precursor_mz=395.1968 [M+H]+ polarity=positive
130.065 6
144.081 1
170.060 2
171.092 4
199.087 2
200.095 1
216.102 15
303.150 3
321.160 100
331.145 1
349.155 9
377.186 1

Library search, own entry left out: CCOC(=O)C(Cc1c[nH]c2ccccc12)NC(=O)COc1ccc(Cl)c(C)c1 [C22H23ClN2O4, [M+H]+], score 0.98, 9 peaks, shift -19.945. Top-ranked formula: C23H26N2O4. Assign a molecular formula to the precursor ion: C23H27N2O4+. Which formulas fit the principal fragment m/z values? 349.155 C21H21N2O3+; 321.160 C20H21N2O2+; 216.102 C13H14NO2+. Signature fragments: 130.065 = indolylmethyl (quinolinium). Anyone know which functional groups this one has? ester, amide, benzene ring, indole. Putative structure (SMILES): CCOC(=O)C(Cc1c[nH]c2ccccc12)NC(=O)COc1ccc(CC)cc1. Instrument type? Orbitrap ID-X. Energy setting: 20% (normalized).
